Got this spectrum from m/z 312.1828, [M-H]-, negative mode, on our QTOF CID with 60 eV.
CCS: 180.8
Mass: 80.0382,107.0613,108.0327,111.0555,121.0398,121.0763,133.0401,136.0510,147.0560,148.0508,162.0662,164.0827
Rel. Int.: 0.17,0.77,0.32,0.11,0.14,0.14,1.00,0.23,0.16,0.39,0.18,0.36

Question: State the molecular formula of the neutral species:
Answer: C17H23N5O
Question: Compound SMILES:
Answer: Cc1cc(N2CCCC(c3n[nH]cc3C(=O)N(C)C)C2)ccn1
